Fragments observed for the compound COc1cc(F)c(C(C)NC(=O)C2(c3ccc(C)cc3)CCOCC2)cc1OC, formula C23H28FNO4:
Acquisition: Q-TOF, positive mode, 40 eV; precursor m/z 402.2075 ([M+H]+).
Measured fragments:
152.064 3
168.059 12
175.113 7
183.083 100
